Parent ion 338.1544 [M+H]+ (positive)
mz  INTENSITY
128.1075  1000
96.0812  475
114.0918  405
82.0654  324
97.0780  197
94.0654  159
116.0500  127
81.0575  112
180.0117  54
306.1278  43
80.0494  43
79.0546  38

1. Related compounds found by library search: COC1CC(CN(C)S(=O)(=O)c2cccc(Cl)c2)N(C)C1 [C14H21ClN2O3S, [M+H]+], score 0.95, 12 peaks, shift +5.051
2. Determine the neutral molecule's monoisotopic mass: 337.1460
3. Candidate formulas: C16H23N3O3S (+3.3 ppm), C13H21F2N3O5 (+6.5 ppm), C13H27N3O3S2 (-6.7 ppm), C8H22ClF2N7O3 (+9.1 ppm); 46 CHNOPSFCl formulas within 10 ppm
4. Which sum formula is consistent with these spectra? C16H23N3O3S
5. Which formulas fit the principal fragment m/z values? 128.1075 C7H14NO+; 114.0918 C6H12NO+; 97.0780 C5H9N2+; 96.0812 C6H10N+; 82.0654 C5H8N+
6. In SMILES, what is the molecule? COC1CC(CN(C)S(=O)(=O)c2cc(C#N)ccc2C)N(C)C1
7. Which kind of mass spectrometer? Bruker timsTOF Pro 2
8. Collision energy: 40 eV
9. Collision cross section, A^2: 175.7
